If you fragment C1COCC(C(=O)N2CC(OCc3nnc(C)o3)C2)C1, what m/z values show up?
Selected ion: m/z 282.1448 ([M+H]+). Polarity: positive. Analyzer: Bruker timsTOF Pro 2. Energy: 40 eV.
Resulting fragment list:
+++, > 30 %: 85.065 [C5H9O+],171.077,97.040 [C4H5N2O+],113.060 [C6H9O2+],115.051 [C4H7N2O2+],67.055 [C5H7+]
++, 5–30 %: 182.093 [C8H12N3O2+],98.048 [C4H6N2O+],211.109,282.145 [C13H20N3O4+],170.093 [C7H12N3O2+],99.056 [C4H7N2O+],111.056 [C5H7N2O+],141.065 [C6H9N2O2+],153.066 [C7H9N2O2+],196.073 [C8H10N3O3+],82.029 [C4H4NO+],95.050 [C6H7O+],112.076 [C6H10NO+],82.066 [C5H8N+]
Ion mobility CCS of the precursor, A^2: 161.6
